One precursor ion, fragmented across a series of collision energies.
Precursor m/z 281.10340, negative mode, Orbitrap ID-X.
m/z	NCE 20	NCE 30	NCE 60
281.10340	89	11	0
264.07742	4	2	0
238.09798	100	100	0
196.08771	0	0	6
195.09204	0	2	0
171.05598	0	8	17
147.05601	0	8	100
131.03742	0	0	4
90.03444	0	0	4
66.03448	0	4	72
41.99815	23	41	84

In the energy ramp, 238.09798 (C14H12N3O-) starts as the base peak and 147.05601 (C8H7N2O-) ends as it.
Precursor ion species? [M-H]-. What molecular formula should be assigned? C15H14N4O2. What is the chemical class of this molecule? Indolines. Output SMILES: CC(=C1C(=O)Nc2ccc(NC(N)=O)cc21)c1ccc[nH]1.
